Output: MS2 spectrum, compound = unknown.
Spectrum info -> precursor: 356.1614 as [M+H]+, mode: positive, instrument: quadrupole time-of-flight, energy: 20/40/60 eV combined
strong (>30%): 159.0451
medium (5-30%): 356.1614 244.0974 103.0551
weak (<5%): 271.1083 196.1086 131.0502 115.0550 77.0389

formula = C19H21N3O4
smiles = Cc1c(C(=O)N2CCOCC2c2nnc(C(C)C)o2)oc2ccccc12
